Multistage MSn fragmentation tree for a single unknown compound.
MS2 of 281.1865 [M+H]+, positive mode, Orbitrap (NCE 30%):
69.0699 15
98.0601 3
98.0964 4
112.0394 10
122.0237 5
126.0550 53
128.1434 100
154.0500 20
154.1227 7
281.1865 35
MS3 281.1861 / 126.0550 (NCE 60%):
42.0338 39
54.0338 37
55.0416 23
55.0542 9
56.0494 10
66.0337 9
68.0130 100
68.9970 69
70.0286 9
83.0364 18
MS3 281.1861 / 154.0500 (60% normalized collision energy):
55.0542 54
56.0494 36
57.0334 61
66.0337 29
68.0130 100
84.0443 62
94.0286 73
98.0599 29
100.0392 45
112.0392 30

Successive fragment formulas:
C15H25N2O3+, minus C9H17NO gives C6H8NO2+
C15H25N2O3+, minus C8H17N gives C7H8NO3+
{"formula": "C15H24N2O3", "name": "1-(4-ethylazepan-1-yl)-3-(3-methoxy-1,2-oxazol-5-yl)propan-1-one", "smiles": "CCC1CCCN(C(=O)CCc2cc(OC)no2)CC1"}
